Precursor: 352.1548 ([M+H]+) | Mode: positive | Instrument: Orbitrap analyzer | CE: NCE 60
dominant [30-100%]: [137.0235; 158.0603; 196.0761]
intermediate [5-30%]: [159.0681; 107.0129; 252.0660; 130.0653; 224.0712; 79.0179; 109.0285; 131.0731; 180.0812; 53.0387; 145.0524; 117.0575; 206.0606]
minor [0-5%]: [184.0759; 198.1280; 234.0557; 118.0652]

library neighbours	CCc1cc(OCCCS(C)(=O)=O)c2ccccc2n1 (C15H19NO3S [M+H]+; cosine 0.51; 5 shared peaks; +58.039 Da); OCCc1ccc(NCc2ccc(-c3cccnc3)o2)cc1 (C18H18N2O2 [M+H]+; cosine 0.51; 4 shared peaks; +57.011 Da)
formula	C21H21NO4
smiles	C(CC)CCN1C(=O)C2(COc3cc4c(cc32)OCO4)c2ccccc21
